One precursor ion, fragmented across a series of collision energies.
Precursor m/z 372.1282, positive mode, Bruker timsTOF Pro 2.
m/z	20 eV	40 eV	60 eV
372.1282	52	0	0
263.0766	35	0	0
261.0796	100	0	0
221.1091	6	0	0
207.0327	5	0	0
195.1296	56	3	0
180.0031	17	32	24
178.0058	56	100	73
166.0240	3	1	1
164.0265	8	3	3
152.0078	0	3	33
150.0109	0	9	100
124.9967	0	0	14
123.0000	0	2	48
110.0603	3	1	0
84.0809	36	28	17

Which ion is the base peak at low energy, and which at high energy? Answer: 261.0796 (C14H14ClN2O+) and 150.0109 (C8H5ClN+), respectively.
Determine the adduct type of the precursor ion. [M+H]+. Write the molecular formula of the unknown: C20H19ClFN3O. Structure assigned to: 1-(3-chloro-1H-indole-2-carbonyl)-N-(4-fluorophenyl)piperidin-4-amine. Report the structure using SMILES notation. O=C(c1[nH]c2ccccc2c1Cl)N1CCC(Nc2ccc(F)cc2)CC1.
